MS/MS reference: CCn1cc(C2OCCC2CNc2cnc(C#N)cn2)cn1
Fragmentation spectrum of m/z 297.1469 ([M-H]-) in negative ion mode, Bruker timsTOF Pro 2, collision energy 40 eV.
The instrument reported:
92.0251 266 C4H2N3-
117.0196 54 C5HN4-
119.0355 999 C5H3N4-
132.0433 138
135.0932 92 C8H11N2-
147.0912 30
297.1486 148 C15H17N6O-
Ion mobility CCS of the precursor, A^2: 182.4
